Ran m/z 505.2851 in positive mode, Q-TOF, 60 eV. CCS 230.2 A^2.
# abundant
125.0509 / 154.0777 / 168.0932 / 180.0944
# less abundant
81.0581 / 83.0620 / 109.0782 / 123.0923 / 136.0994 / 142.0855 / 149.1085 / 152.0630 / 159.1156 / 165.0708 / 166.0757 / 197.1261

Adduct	[2M+H]+
Formula	C12H17FN4O
Smiles	C1C(NC2COC2)CN1c1ncnc(CC)c1F
